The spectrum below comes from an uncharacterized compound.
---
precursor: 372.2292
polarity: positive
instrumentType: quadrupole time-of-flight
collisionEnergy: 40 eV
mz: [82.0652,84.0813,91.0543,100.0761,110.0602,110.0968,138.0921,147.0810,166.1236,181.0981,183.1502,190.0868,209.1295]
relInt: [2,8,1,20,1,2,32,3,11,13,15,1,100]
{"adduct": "[M+H]+", "formula": "C21H29N3O3", "smiles": "O=C(NCC1CCOc2ccccc21)N1CCC(N2CCCCC2=O)CC1"}
